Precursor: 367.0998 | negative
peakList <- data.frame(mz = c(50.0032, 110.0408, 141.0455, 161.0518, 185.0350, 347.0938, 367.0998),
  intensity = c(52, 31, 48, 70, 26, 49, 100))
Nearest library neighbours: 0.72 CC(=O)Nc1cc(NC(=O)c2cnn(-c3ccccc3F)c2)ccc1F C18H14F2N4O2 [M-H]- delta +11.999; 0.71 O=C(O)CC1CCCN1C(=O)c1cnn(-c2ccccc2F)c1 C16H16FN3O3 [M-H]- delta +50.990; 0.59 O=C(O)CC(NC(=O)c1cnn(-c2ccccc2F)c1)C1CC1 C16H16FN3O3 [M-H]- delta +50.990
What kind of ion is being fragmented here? [M-H]-
Formula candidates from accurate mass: C8H23Cl2FN8OS (-1.6 ppm), C12H24Cl2F2N2O4 (-2.8 ppm), C19H14F2N4O2 (-3.8 ppm); 65 CHNOPSFCl formulas within 5 ppm
So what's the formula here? C19H14F2N4O2
Ion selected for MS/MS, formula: C19H13F2N4O2-
For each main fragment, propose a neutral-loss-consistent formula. 347.0938 C19H12FN4O2-; 161.0518 C9H6FN2-; 141.0455 C9H5N2-; 110.0408 C6H5FN-; 50.0032 C3N-
What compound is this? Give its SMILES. C=CC(=O)Nc1cc(NC(=O)c2cnn(-c3ccccc3F)c2)ccc1F
MS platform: Orbitrap ID-X
CE: merged NCE 20/30/60
